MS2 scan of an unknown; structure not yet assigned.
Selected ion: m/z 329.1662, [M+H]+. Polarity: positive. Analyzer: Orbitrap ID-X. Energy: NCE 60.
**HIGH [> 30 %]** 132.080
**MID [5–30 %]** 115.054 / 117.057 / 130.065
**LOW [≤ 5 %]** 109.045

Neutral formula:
C19H21FN2O2
Structure, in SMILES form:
CC(Cc1ccccc1F)NC(=O)NC1Cc2ccccc2C1O
